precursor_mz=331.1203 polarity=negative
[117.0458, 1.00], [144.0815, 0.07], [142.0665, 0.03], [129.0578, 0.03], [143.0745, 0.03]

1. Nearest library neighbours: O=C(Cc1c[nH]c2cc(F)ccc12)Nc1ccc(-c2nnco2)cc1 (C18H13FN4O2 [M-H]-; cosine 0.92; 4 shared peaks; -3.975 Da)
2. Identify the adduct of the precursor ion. [M-H]-
3. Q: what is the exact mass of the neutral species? 332.1273
4. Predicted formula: C19H16N4O2
5. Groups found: amide; benzene ring; indole
6. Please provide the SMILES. Cc1cccc2[nH]cc(CC(=O)Nc3ccc(-c4nnco4)cc3)c12
7. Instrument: Bruker timsTOF Pro 2
8. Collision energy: 60 eV
9. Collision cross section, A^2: 194.8
